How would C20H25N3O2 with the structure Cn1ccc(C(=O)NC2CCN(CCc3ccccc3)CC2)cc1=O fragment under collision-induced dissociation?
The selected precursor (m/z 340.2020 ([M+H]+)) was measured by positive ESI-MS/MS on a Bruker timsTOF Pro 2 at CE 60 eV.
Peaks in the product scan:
ions <- data.frame(mz = c(77.039, 79.055, 80.050, 103.055, 105.070, 108.045, 136.040),
  y = c(22, 23, 4, 20, 100, 3, 5),
  ann = c("C6H5+", "C6H7+", "C5H6N+", "C8H7+", "C8H9+", "C6H6NO+", "C7H6NO2+"))
